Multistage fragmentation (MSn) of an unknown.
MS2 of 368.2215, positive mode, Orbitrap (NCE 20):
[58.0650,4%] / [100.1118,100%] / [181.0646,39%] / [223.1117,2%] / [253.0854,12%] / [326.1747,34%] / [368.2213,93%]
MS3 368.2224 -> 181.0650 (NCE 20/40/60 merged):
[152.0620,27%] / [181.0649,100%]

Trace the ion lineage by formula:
C23H30NO3+ -(C10H21NO2)-> C13H9O+
1. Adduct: [M]+
2. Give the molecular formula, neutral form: C23H30NO3+
3. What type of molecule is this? 1-benzopyrans
4. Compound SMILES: CC(C)[N+](C)(CCOC(=O)C1c2ccccc2Oc2ccccc21)C(C)C
5. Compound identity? propantheline
